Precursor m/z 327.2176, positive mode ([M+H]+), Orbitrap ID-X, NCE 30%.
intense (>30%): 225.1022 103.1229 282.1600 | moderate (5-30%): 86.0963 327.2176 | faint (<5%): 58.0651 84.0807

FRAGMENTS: 282.1600 C17H20N3O+, 225.1022 C14H13N2O+, 103.1229 C5H15N2+, 86.0963 C5H12N+, 58.0651 C3H8N+
FORMULA: C19H26N4O
RDBE: 9
SMILES: C1CCc2c(-c3ccccc3C(=O)NCCCN(C)C)n[nH]c2C1
NAME: N-(3-(dimethylamino)propyl)-2-(4,5,6,7-tetrahydro-2H-indazol-3-yl)benzamide
